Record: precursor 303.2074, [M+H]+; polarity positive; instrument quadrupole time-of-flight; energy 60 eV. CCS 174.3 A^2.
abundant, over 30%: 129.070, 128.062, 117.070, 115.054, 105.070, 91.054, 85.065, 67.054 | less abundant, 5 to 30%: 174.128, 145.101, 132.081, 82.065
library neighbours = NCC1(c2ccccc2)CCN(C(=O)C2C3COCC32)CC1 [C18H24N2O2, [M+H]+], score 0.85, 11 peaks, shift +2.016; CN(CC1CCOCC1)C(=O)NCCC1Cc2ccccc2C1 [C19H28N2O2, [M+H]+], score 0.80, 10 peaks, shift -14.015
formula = C18H26N2O2
precursor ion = C18H27N2O2+
rdbe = 7
smiles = NCC1(c2ccccc2)CCN(C(=O)C2CCCCO2)CC1
